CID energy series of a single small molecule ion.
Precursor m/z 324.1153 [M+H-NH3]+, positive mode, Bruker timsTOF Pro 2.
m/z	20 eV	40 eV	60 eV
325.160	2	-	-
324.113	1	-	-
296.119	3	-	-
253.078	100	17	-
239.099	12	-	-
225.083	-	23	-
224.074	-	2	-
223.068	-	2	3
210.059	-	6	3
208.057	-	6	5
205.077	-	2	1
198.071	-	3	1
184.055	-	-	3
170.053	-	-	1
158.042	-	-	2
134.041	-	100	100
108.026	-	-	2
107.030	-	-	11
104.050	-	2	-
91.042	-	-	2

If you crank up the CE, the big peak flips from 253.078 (C15H10FN2O+) to 134.041 (C8H5FN+).
fragments	253.078 C15H10FN2O+; 239.099 C15H12FN2+; 225.083 C14H10FN2+; 134.041 C8H5FN+; 107.030 C7H4F+
formula	C18H17FN4O2
name	2-[1-(3-{[(3-cyano-4-fluorophenyl)methyl]amino}phenyl)-N-methylformamido]acetamide
smiles	CN(CC(N)=O)C(=O)c1cccc(NCc2ccc(F)c(C#N)c2)c1
